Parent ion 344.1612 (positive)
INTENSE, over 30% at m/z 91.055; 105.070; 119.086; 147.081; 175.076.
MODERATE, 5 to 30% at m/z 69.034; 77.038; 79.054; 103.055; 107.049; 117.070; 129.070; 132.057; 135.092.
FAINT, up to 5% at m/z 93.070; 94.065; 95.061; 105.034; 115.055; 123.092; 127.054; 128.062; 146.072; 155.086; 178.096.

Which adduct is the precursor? [M+H]+. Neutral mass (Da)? 343.1532. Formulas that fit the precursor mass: C19H17N7 (-1.8 ppm), C18H21N3O4 (+2.1 ppm), C10H26ClN7O2S (-5.2 ppm); 51 CHNOPSFCl formulas within 10 ppm. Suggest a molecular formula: C18H21N3O4. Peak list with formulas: 175.076 C11H11O2+, 147.081 C10H11O+, 129.070 C10H9+, 119.086 C9H11+, 117.070 C9H9+, 105.070 C8H9+, 91.055 C7H7+, 79.054 C6H7+. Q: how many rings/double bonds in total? 10. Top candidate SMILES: Cc1nnc(C2CN(C(=O)c3cc(C4CC4)oc3C3CC3)CCO2)o1. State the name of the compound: 4-(2,5-dicyclopropylfuran-3-carbonyl)-2-(5-methyl-1,3,4-oxadiazol-2-yl)morpholine. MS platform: Bruker timsTOF Pro 2. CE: 40 eV. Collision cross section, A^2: 183.3.
